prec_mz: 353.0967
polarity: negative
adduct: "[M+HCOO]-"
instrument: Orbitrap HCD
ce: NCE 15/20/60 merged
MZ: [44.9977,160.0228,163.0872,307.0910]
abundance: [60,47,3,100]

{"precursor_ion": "C19H17N2O3S-", "formula": "C18H16N2OS", "smiles": "CC(NC(=O)c1ccc(-c2cccs2)nc1)c1ccccc1", "name": "N-(1-PHENYLETHYL)-6-(THIOPHEN-2-YL)PYRIDINE-3-CARBOXAMIDE"}
